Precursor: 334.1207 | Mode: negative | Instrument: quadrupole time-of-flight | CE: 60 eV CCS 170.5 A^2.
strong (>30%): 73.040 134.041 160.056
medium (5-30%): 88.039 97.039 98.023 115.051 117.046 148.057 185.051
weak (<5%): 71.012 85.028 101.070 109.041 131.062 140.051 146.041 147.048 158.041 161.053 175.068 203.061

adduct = [M-H]-
precursor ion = C16H17FN3O4-
formula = C16H18FN3O4
rdbe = 9
smiles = CC(=O)NC(Cc1c[nH]c2cc(F)ccc12)C(=O)NCCC(=O)O
